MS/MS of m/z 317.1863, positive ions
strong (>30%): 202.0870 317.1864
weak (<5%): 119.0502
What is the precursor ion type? [M+H]+
Monoisotopic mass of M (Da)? 316.1787
Formulas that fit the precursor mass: C18H24N2O3 (+1.0 ppm), C13H25ClN6O (+3.8 ppm), C17H29ClO3 (-4.7 ppm), C12H26F2N2O5 (-6.2 ppm), C18H27ClF2 (+6.6 ppm); 24 CHNOPSFCl formulas within 10 ppm
Write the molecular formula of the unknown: C18H24N2O3
Major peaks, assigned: 202.0870 C12H12NO2+; 119.0502 C8H7O+
Identify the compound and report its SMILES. CC1CN(C(=O)c2cccc(CN3CCCC3=O)c2)CCCO1
Instrument: Bruker timsTOF Pro 2
Energy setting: 20 eV
Collision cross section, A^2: 174.6
